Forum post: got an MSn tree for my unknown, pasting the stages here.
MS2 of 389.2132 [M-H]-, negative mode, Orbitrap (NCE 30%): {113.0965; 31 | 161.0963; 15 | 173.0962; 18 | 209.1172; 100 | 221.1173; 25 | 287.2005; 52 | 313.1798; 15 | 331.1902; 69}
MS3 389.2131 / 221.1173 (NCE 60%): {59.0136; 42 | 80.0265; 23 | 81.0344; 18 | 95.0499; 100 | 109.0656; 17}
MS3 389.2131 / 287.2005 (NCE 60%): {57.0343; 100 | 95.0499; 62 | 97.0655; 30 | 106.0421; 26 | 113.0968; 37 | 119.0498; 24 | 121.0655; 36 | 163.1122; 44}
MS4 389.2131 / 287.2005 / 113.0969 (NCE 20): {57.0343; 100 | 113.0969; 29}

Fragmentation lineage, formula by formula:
C20H31F2O5-, minus C7H14F2O2 gives C13H17O3-
Formula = C20H32F2O5
Smiles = CCCCC(F)(F)C(=O)CCC1C(O)CC(=O)C1CCCCCCC(=O)O
Name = Prostan-1-oic acid, 16,16-difluoro-11-hydroxy-9,15-dioxo-, (11alpha)-
